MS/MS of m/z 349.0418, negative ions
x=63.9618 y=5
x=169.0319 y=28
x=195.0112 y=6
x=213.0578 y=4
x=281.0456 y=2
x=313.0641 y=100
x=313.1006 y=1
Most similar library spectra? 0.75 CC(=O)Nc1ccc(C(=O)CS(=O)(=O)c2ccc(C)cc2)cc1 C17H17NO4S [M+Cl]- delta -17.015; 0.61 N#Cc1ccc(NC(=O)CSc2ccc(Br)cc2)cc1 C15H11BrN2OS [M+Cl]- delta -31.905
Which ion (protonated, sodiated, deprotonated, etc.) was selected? [M+Cl]-
Monoisotopic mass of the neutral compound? 314.0725
What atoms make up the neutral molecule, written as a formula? C16H14N2O3S
Fragment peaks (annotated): 313.0641 C16H13N2O3S-, 195.0112 C9H7O3S-, 63.9618 O2S-
Output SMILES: N#Cc1ccc(NC(=O)CS(=O)(=O)Cc2ccccc2)cc1
Identify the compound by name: 2-(benzylsulfonyl)-N-(4-cyanophenyl)acetamide
Which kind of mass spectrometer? Orbitrap ID-X
CE: NCE 20
